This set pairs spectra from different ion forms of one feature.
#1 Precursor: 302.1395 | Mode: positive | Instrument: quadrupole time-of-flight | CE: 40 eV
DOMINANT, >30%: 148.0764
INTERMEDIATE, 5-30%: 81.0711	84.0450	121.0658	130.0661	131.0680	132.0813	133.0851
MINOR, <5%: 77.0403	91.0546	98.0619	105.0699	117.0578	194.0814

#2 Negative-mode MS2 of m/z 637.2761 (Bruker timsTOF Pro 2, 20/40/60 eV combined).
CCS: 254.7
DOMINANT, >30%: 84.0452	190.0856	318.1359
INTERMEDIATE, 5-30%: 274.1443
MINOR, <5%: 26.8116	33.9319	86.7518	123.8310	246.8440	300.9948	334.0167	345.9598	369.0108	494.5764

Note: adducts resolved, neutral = 319.1428 from 302.1395 as [M+H-H2O]+, 319.1417 from 637.2761 as [2M-H]-.
FORMULA: C17H21NO5
FRAGMENTS: from the [M+H-H2O]+ precursor, 148.0764 C9H10NO+; 130.0661 C9H8N+; 121.0658 C8H9O+; 84.0450 C4H6NO+; 81.0711 C6H9+
SMILES: O=C(O)C1c2ccccc2OCCN1C(=O)CC1(O)CCCC1
